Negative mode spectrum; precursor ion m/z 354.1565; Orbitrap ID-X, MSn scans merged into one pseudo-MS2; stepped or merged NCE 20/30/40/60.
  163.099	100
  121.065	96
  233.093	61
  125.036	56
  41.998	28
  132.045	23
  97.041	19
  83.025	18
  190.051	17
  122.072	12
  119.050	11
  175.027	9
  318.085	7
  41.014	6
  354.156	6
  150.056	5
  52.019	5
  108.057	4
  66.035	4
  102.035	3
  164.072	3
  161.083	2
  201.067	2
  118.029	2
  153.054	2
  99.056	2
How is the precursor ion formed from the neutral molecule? [M-H]-. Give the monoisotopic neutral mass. 355.1644. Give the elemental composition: C18H21N5O3. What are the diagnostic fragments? 41.998 = cyanate. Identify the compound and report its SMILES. COc1ccccc1C(=O)NCC(=O)N1CCn2c(nnc2C2CC2)C1.
